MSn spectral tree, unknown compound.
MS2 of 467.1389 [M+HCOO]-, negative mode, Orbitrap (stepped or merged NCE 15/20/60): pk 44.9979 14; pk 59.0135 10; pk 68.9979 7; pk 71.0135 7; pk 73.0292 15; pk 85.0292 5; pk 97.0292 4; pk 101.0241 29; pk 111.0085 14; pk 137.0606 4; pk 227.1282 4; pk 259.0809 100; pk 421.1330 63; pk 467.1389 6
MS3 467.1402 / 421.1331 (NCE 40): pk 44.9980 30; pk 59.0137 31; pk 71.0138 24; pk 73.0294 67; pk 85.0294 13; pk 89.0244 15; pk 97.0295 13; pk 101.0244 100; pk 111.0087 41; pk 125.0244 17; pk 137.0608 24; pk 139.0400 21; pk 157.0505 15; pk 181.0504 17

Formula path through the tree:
C18H27O14-, minus CH2O2 gives C17H25O12-
What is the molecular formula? C17H26O12. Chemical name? Lamalbid. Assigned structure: COC(=O)C1=COC(OC2OC(CO)C(O)C(O)C2O)C2C1C(O)C(O)C2(C)O.
